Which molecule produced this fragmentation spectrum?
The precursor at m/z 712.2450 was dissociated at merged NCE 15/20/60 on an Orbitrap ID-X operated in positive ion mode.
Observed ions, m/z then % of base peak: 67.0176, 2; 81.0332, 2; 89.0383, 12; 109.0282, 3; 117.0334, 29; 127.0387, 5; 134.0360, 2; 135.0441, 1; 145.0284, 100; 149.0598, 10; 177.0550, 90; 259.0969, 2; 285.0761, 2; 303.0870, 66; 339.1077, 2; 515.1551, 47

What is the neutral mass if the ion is [M+NH4]+? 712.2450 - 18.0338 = 694.2112 Da.
Within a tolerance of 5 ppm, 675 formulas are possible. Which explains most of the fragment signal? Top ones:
C35H41Cl2FO9 0.0 ppm, 100%
C27H35N8O12P 0.0 ppm, 100%
C32H38O17 +0.4 ppm, 100%
Result: C32H38O17 (+0.4 ppm, RDBE 14). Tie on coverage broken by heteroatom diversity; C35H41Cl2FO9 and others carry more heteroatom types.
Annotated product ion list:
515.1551 C26H27O11+, loss of C6H15NO6
303.0870 C16H15O6+, loss of C16H27NO11
177.0550 C10H9O3+, loss of C22H33NO14; feruloyl acylium
149.0598 C9H9O2+, loss of C23H33NO15
145.0284 C9H5O2+, loss of C23H37NO15
117.0334 C8H5O+, loss of C24H37NO16
89.0383 C7H5+, loss of C25H37NO17
Proposed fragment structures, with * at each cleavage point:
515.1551 *C1(CO)OC(COC(=O)C=Cc2ccc(O)c(OC)c2)C(O)C1OC(=O)C=Cc1ccc(O)c(OC)c1
How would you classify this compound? Cinnamic acids and derivatives / Hydroxycinnamic acids and derivatives
It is helonioside A, C32H38O17; SMILES string OC1C(O)C(CO)OC(OC2(CO)OC(COC(=O)C=Cc3ccc(O)c(OC)c3)C(O)C2OC(=O)C=Cc2ccc(O)c(OC)c2)C1O.
Chiral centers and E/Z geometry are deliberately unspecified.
